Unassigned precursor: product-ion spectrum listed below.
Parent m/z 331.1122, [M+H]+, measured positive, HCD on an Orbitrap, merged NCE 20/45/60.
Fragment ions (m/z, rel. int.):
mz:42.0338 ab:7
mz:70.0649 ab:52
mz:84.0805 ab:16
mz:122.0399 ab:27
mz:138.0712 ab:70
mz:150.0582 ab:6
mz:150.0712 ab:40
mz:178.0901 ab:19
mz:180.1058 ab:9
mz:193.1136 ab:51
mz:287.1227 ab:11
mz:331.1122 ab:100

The [M+H]+ assignment implies a neutral mass of 331.1122 - 1.0073 = 330.1049 Da.
33 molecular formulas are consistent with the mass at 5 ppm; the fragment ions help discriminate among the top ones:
C14H19FN2O4S -0.1 ppm, 100%
C12H13F3N6O2 -0.9 ppm, 98%
C10H24ClN4O2PS +0.9 ppm, 100%
C17H18N2O3S +3.4 ppm, 97%
C8H23N6O2PS2 -3.7 ppm, 97%
Fragment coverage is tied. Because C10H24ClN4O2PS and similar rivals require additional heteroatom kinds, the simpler C14H19FN2O4S is chosen (-0.1 ppm; RDBE 6).
Product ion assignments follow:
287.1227 C13H20FN2O2S+, loss of carbon dioxide (CO2)
193.1136 C11H14FN2+, loss of C3H6O4S
180.1058 C7H18NO2S+, loss of C7H2FNO2
178.0901 C7H16NO2S+, loss of C7H4FNO2
150.0712 C9H9FN+, loss of C5H11NO4S
138.0712 C8H9FN+, loss of C6H11NO4S
122.0399 C7H5FN+, loss of C7H15NO4S
84.0805 C5H10N+, loss of C9H10FNO4S
70.0649 C4H8N+, loss of C10H12FNO4S
Annotation: c1cc(F)ccc1N1CCN(CCS(=O)(=O)CC(=O)O)CC1, C14H19FN2O4S
